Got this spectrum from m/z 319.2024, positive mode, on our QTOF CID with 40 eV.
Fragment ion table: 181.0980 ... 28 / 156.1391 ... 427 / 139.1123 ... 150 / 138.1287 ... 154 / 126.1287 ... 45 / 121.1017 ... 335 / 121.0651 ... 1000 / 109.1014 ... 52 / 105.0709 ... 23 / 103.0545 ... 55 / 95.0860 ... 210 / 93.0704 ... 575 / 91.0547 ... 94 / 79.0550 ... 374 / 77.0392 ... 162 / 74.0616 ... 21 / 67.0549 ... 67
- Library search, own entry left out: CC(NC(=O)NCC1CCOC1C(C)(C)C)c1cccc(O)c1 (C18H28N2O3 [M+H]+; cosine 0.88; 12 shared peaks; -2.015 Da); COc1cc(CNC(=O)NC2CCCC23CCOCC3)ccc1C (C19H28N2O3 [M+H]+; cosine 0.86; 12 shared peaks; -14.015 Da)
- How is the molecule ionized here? [M+H]+
- Give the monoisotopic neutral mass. 318.1943
- Which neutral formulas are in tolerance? C18H26N2O3 (+2.5 ppm), C8H24F2N8O3 (+3.7 ppm), C16H23FN6 (-5.3 ppm), C13H26F4N2O2 (+6.5 ppm), C11H23FN8O2 (+7.3 ppm); 17 CHNOPSFCl formulas within 10 ppm
- Molecular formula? C18H26N2O3
- Molecular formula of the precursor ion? C18H27N2O3+
- functional_groups: phenol, urea, benzene ring
- Structure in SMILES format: C(C)(NC(=O)NC1CCOC12CCCCC2)c1cccc(O)c1
